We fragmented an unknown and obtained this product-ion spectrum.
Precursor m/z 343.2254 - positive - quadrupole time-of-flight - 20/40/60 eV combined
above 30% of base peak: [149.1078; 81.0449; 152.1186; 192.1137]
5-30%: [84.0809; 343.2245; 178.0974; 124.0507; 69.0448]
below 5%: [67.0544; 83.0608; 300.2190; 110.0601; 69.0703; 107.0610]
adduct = [M+H]+
formula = C18H26N6O
smiles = O=C(NCc1ccn(C2CCCC2)n1)N1CCC(n2cccn2)CC1
